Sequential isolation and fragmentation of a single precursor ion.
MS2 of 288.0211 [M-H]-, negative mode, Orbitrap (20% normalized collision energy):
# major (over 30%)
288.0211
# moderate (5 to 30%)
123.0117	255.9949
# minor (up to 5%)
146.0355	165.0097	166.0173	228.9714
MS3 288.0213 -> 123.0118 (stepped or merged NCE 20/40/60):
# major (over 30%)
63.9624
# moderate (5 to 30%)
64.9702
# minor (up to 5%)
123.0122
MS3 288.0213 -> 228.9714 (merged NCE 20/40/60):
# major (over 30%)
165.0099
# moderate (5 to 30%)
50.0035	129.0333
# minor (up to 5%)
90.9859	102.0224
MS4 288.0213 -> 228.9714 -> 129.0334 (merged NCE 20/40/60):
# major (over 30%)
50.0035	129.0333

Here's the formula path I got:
C10H11ClN3O3S- -(C7H4ClN3)-> C3H7O3S-
Deduce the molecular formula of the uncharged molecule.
C10H12ClN3O3S
2D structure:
COCCS(=O)(=O)Nc1ccc2[nH]ncc2c1Cl
